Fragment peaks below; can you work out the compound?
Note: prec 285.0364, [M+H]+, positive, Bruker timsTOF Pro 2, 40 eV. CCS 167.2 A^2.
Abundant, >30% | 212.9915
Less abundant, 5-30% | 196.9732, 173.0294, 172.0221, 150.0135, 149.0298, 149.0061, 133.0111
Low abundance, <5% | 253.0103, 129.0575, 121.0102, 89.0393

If [M+H]+ is correct, the neutral compound is 285.0364 - 1.0073 = 284.0291 Da.
Formula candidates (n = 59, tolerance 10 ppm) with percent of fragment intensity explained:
C9H6F2N6OS -0.2 ppm, 100%
C11H12N2O3S2 +0.7 ppm, 100%
C11H4N6O4 -1.0 ppm, 91%
C8H8ClF3N4O2 +1.2 ppm, 100%
C7H8F3N4O3P +1.8 ppm, 100%
Tie-break: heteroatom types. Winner C11H12N2O3S2 (+0.7 ppm, RDBE 7); runner-up C9H6F2N6OS needs more element kinds.
Subformula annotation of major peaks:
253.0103 C10H9N2O2S2+, loss of methanol (CH4O)
172.0221 C10H6NS+, loss of CH7NO3S
Substructure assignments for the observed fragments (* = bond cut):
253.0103 *Cc1nc(-c2ccc(S(N)(=O)=O)cc2)cs1
172.0221 *Cc1nc(-c2ccc(*)cc2)cs1
Solution: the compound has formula C11H12N2O3S2 and SMILES c1cc(-c2csc(COC)n2)ccc1S(N)(=O)=O.
